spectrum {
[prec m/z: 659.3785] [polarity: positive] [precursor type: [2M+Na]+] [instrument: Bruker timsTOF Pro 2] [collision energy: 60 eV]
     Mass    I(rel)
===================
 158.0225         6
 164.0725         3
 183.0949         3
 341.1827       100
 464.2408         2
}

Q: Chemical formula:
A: C18H26N2O3
Q: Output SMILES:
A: C(=O)(c1ccc(C)nc1OCC)N1CCOCC12CCCCC2
Q: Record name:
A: 1-(2-ethoxy-6-methylpyridine-3-carbonyl)-4-oxa-1-azaspiro[5.5]undecane
